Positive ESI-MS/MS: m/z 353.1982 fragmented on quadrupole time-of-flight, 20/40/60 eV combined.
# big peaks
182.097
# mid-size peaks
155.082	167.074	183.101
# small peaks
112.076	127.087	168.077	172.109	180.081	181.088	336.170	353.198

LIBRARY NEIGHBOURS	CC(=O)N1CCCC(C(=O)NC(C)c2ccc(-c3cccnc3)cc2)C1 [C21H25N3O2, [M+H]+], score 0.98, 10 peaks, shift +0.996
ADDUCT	[M+H]+
FORMULA	C20H24N4O2
PRECURSOR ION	C20H25N4O2+
FRAGMENTS	336.170 C20H22N3O2+, 182.097 C13H12N+, 172.109 C7H14N3O2+, 167.074 C12H9N+, 155.082 C7H11N2O2+
SMILES	NC(=O)N1CCCC(C(=O)NC(C)c2ccc(-c3cccnc3)cc2)C1
NAME	N3-{1-[4-(pyridin-3-yl)phenyl]ethyl}piperidine-1,3-dicarboxamide
